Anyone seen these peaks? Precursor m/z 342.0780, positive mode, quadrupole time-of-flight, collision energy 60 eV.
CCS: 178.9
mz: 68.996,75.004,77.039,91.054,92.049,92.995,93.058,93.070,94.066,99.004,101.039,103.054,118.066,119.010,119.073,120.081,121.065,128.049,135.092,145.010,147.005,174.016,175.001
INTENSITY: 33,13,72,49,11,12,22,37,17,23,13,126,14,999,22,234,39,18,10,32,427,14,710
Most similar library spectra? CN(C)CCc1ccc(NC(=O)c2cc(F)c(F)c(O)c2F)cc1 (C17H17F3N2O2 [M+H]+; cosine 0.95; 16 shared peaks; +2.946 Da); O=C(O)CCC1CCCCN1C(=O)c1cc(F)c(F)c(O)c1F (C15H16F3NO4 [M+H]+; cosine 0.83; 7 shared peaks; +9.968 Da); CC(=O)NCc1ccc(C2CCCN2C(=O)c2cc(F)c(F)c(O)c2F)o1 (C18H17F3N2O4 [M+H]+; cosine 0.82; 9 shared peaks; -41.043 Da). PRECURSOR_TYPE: [M+H]+. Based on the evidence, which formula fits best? C16H14F3NO2S. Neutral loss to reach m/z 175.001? C9H13NS. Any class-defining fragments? 91.054 = benzyl/tropylium. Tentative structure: CSCCc1ccc(NC(=O)c2cc(F)c(F)c(O)c2F)cc1.
